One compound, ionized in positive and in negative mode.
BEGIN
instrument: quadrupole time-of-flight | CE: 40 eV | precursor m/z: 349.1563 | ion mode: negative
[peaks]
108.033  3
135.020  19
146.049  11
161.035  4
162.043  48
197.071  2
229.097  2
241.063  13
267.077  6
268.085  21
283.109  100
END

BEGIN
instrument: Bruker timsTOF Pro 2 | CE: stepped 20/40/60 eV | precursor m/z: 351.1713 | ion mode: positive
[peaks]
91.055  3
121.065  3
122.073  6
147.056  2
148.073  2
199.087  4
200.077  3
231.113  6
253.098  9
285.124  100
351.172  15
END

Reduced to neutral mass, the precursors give 350.1636 from 349.1563 as [M-H]-, 350.1640 from 351.1713 as [M+H]+.
Write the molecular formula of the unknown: C21H22N2O3
Product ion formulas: from the [M-H]- precursor, 283.109 C16H15N2O3-, 268.085 C15H12N2O3-, 241.063 C13H9N2O3-, 162.043 C8H6N2O2-, 135.020 C6H3N2O2-
Give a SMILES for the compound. COc1cc(C)ccc1Oc1ccc(NC(=O)C2CC3C=CC2C3)cn1
